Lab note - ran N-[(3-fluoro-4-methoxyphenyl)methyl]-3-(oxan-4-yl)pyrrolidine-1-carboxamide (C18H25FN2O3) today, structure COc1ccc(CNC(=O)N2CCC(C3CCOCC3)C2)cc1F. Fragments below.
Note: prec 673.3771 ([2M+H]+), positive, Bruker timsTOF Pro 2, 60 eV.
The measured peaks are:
mass/charge = 93.0682 121.1021 139.0556 152.1071 156.1385 182.1179 211.1440 337.1921
Relative intensity = 2 2 98 5 49 100 2 11
